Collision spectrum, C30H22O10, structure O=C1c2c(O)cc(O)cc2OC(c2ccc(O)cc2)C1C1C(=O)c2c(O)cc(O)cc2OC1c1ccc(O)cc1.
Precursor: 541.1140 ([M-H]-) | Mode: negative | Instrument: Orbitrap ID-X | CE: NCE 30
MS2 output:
> 125.0237  100%
> 151.0029  38%
> 229.0496  7%
> 309.0394  31%
> 311.0550  7%
> 341.0295  7%
> 371.0916  22%
> 415.0815  20%
